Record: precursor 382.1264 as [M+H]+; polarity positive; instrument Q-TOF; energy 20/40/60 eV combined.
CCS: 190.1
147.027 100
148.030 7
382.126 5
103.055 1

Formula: C17H23N3O3S2
Fragments: 147.027 C9H7S+
Smiles: O=S(=O)(N1CCOCC1)N1CCN(Cc2cc3ccccc3s2)CC1
